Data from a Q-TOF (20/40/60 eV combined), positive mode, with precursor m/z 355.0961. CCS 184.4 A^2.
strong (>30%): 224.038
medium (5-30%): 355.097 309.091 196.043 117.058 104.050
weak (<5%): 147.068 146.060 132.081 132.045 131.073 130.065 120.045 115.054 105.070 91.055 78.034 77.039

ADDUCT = [M+H]+
NEUTRAL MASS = 354.0886
PRECURSOR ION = C15H19N2O6S+
FRAGMENTS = 309.091 C14H17N2O4S+, 224.038 C10H10NO3S+, 196.043 C9H10NO2S+, 117.058 C8H7N+, 104.050 C7H6N+
NEUTRAL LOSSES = CH2O2 (formic acid (or H2O + CO)) to 309.091
DIAGNOSTIC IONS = 77.039 = phenyl
FORMULA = C15H18N2O6S
RDBE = 8
GROUPS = carboxylic acid, amide, aniline nitrogen, sulfonamide, benzene ring, morpholine
SMILES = O=C(O)C1COCCN1C(=O)c1cccc(N2CCCS2(=O)=O)c1
NAME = 4-[3-(1,1-dioxo-1lambda6,2-thiazolidin-2-yl)benzoyl]morpholine-3-carboxylic acid
